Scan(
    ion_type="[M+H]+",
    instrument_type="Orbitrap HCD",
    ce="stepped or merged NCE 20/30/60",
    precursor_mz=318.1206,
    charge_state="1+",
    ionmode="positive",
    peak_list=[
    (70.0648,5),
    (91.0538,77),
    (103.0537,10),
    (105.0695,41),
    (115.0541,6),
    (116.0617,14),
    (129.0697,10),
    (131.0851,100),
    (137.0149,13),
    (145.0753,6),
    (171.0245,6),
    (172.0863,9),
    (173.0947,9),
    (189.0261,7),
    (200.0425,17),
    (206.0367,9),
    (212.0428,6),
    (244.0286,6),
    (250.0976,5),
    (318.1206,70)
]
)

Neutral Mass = 317.1140
Precursor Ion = C17H15F3N3+
Fragments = 200.0425 C8H5F3N3+, 131.0851 C10H11+, 105.0695 C8H9+, 103.0537 C8H7+, 91.0538 C7H7+
Diagnostic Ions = 91.0538 = benzyl/tropylium
Formula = C17H14F3N3
Rdbe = 11
Groups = aniline nitrogen, nitrile, benzene ring, pyridine, trifluoromethyl
Smiles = CC1c2ccccc2CCN1c1ccc(C(F)(F)F)c(C#N)n1
